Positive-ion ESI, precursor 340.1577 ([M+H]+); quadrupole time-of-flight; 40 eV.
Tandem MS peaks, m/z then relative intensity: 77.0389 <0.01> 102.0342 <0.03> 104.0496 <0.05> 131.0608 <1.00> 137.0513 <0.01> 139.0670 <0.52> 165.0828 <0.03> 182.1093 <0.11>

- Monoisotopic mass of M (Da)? 339.1495
- Precursor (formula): C18H19FN5O+
- What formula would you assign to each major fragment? 182.1093 C9H13FN3+, 139.0670 C7H8FN2+, 131.0608 C8H7N2+, 104.0496 C7H6N+
- Which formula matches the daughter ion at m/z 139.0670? C7H8FN2+
- Determine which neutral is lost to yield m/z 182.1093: C9H6N2O
- MolecularFormula: C18H18FN5O
- Note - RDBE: 12
- Contained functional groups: amide; aniline nitrogen; nitrile; benzene ring; pyridine; piperazine; aryl fluoride
- Identify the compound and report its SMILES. N#Cc1ccc(NCC(=O)N2CCN(c3ccc(F)cn3)CC2)cc1
- Molecule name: 4-({2-[4-(5-fluoropyridin-2-yl)piperazin-1-yl]-2-oxoethyl}amino)benzonitrile
